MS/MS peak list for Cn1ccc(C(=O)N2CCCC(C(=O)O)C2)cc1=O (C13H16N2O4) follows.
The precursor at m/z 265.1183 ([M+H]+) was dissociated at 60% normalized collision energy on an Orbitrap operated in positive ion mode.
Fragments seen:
Big peaks (over 30%): m/z 80.0492 [C5H6N+]	136.0391 [C7H6NO2+]
Mid-size peaks (5 to 30%): m/z 42.0337 [C2H4N+]	67.0176 [C4H3O+]	84.0441 [C4H6NO+]	96.0441 [C5H6NO+]	108.0441 [C6H6NO+]	110.0598 [C6H8NO+]	126.0547 [C6H8NO2+]
Small peaks (up to 5%): m/z 53.0384 [C4H5+]	78.0335 [C5H4N+]	82.0648 [C5H8N+]	84.0805 [C5H10N+]	109.0520 [C6H7NO+]	138.0548 [C7H8NO2+]	154.0497 [C7H8NO3+]
